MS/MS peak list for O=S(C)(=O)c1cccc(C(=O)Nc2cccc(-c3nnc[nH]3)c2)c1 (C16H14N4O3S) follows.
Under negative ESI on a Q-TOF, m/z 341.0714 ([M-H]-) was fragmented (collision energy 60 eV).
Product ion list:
Major: m/z 185.0468 [C9H5N4O-]
Moderate: m/z 78.9865 [CH3O2S-], 143.0242
Minor: m/z 30.0355, 148.0878
CCS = 185.6
